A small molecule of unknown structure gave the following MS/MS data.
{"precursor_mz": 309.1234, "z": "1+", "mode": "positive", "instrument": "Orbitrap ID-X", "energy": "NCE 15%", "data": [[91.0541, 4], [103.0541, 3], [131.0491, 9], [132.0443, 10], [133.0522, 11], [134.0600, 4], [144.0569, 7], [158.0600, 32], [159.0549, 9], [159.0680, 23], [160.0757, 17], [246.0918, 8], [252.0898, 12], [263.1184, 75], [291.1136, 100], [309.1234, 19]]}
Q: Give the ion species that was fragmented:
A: [M+H]+
Q: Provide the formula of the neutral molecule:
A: C18H16N2O3
Q: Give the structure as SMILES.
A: C#CCOc1ccccc1C=NNC(=O)C(O)c1ccccc1
